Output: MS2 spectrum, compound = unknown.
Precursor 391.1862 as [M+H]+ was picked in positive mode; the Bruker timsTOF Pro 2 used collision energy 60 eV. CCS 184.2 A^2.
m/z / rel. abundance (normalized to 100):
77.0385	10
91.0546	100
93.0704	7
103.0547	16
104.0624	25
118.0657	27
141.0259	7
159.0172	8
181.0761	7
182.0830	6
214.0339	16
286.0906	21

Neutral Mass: 390.1780
Precursor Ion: C19H22F3N6+
Fragments: 286.0906 C14H10F2N5+; 118.0657 C8H8N+; 91.0546 C7H7+
Diagnostic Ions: 91.0546 = benzyl/tropylium; 77.0385 = phenyl
Formula: C19H21F3N6
Rdbe: 11
Groups: tertiary amine; aniline nitrogen; benzene ring; piperidine; trifluoromethyl
Smiles: FC(F)(F)c1nnc2ccc(NCc3ccc(CN4CCCCC4)cc3)nn12
